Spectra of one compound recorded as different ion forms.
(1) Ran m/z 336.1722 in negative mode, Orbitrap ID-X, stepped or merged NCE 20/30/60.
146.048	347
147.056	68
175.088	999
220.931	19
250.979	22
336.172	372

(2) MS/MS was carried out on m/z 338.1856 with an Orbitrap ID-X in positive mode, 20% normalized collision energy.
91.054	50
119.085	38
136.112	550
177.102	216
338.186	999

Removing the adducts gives 337.1795 from 336.1722 as [M-H]-; 337.1783 from 338.1856 as [M+H]+.
{"formula": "C20H23N3O2", "fragments": "from the [M+H]+ precursor, 177.102 C10H13N2O+; 136.112 C9H14N+; 119.085 C9H11+; 91.054 C7H7+", "smiles": "CCN1C(=O)Cc2cc(NC(=O)NCCCc3ccccc3)ccc21"}
